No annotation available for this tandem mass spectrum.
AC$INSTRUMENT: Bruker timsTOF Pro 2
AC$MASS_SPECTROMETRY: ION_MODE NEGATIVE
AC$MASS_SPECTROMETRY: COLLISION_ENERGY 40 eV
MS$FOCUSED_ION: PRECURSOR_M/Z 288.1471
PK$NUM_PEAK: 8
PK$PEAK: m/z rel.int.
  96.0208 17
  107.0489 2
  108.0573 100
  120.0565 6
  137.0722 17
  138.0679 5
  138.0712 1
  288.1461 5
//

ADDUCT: [M-H]-
FRAGMENTS: 137.0722 C7H9N2O-, 108.0573 C5H6N3-, 96.0208 C3H2N3O-
FORMULA: C14H19N5O2
RDBE: 8
SMILES: Cc1ccc(C(=O)NCC2CCOC2c2ncn[nH]2)n1C
